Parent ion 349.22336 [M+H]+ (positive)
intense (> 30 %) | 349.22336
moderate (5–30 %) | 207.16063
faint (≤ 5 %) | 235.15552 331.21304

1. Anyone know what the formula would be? C18H28N4O3
2. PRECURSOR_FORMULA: C18H29N4O3+
3. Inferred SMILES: O=C(C(O)C1CCOCC1)N1CCC(c2nnc3n2CCCC3)CC1
4. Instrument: Orbitrap ID-X
5. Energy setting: NCE 20
